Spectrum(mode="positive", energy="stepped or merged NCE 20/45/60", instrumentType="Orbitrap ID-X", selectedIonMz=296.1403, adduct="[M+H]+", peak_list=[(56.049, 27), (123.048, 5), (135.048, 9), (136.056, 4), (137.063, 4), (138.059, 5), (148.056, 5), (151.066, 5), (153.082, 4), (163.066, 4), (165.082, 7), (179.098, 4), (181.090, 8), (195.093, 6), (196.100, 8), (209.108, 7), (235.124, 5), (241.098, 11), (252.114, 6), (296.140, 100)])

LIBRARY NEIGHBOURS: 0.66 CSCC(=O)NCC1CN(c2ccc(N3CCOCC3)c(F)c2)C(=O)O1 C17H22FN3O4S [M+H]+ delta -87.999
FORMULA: C14H18FN3O3
PRECURSOR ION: C14H19FN3O3+
SMILES: NCC1CN(c2ccc(N3CCOCC3)c(F)c2)C(=O)O1
